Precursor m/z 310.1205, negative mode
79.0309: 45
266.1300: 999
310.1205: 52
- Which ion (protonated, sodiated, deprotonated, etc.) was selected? [M-H]-
- Mass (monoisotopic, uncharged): 311.1270
- Which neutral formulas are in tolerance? C8H19FN7O3P (+2.2 ppm), C17H17N3O3 (+2.5 ppm), C7H18ClF4N7 (+9.5 ppm); 36 CHNOPSFCl formulas within 10 ppm
- Neutral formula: C17H17N3O3
- Give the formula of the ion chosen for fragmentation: C17H16N3O3-
- Which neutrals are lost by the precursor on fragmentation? CO2 (carbon dioxide) to 266.1300
- Tentative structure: CC1C(NC(=O)c2cnc(C(=O)O)cn2)CC1c1ccccc1
- Instrument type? Bruker timsTOF Pro 2
- Collision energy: 20 eV
- CCS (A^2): 190.5
